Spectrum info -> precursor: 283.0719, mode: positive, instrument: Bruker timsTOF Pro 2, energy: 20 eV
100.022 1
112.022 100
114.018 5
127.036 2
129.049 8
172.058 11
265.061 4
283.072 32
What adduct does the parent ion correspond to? [M+H]+. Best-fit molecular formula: C13H12F2N2OS. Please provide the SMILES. O=C(Cc1c(F)cccc1F)NCCc1nccs1.
